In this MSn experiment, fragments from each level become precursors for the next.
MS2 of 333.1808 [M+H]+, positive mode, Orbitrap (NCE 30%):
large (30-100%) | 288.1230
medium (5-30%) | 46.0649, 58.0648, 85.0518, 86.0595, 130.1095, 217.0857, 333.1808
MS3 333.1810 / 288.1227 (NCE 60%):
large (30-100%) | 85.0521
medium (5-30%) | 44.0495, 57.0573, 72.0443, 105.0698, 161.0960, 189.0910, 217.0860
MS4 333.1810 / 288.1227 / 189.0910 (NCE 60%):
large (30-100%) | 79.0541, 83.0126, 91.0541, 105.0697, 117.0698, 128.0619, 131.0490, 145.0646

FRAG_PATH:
C18H25N2O4+, minus C2H7N gives C16H18NO4+, minus C4H5NO2 gives C12H13O2+
Q: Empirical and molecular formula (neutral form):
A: C18H24N2O4
Q: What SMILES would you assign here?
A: C(CNC(=O)COc1ccc2c(C)c(C)c(=O)oc2c1C)N(C)C
